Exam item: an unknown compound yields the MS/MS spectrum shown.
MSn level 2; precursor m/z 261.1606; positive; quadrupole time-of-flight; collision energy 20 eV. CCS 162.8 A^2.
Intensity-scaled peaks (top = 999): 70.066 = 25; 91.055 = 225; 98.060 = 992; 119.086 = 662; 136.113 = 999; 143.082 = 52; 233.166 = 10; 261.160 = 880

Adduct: [M+H]+
Formula: C15H20N2O2
Groups: amide, lactam, benzene ring
Smiles: CC(CNC(=O)C1CCCC(=O)N1)c1ccccc1
